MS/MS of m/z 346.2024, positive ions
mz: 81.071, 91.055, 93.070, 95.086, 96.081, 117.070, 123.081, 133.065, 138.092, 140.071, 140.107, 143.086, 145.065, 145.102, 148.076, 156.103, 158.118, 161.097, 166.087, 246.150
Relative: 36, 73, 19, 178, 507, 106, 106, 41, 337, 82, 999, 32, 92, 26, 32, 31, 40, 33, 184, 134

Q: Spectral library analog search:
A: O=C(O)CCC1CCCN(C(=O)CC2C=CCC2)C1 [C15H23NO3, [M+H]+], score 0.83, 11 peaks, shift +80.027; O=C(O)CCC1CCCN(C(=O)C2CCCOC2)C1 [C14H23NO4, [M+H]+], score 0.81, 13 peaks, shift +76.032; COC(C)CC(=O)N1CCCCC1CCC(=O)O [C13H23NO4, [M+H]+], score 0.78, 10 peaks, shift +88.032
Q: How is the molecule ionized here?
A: [M+H]+
Q: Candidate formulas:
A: C13H27N7O2S (+1.2 ppm), C12H29ClFN5O3 (+2.4 ppm), C20H27NO4 (+3.2 ppm), C15H28ClN5O2 (+5.7 ppm), C21H28FNS (+7.2 ppm); 27 CHNOPSFCl formulas within 10 ppm
Q: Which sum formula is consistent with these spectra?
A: C20H27NO4
Q: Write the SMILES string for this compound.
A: O=C(O)CCC1CCCN(C(=O)C2CCCOC2c2ccccc2)C1
Q: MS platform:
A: Bruker timsTOF Pro 2
Q: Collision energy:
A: 40 eV
Q: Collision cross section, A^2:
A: 179.3
